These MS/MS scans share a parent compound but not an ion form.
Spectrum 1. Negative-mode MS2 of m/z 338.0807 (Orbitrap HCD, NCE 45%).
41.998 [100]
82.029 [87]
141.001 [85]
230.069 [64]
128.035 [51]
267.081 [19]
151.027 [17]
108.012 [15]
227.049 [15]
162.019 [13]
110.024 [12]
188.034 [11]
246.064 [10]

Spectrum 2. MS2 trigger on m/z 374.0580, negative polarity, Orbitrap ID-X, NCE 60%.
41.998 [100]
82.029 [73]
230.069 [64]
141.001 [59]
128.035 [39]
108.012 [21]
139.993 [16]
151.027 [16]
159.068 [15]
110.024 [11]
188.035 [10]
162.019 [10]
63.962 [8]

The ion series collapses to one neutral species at 339.0880 from 338.0807 as [M-H]-, 339.0886 from 374.0580 as [M+Cl]-.
FORMULA	C14H17N3O5S
FRAGMENTS	from the [M+Cl]- precursor, 141.001 C6H5O2S-, 110.024 C5H4NO2-, 108.012 C2H6NO2S-, 82.029 C4H4NO-, 41.998 CNO-
SMILES	CN(C)S(=O)(=O)c1ccc(C(=O)NC2CCC(=O)NC2=O)cc1
